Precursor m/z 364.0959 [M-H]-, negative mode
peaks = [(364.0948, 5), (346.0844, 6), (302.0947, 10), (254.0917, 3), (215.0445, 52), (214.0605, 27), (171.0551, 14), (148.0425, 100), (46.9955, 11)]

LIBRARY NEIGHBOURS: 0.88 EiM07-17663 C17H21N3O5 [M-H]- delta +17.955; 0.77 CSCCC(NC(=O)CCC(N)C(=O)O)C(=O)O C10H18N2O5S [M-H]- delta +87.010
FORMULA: C16H19N3O5S
FRAGMENTS: 215.0445 C11H7N2O3-; 214.0605 C11H8N3O2-; 171.0551 C10H7N2O-; 148.0425 C5H10NO2S-; 46.9955 CH3S-
SMILES: CSCCC(NC(=O)C(C)n1c(=O)[nH]c2ccccc2c1=O)C(=O)O
NAME: EiM07-17664
INSTRUMENT: Orbitrap ID-X
COLLISION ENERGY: 20% (normalized)
